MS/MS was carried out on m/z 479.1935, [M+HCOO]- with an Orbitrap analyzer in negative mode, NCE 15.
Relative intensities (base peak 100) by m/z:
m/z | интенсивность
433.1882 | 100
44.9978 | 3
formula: C24H26N4O4
fragments: 433.1882 C24H25N4O4-; 44.9978 CHO2-
neutral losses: CH2O2 (formic acid from the adduct) to 433.1882
rdbe: 14
groups: ester; amide; methoxy; tertiary amine; benzene ring; pyrrolidine
smiles: COC(=O)c1ccc(C(=O)NCc2nn(CCN3CCCC3)c(=O)c3ccccc23)cc1
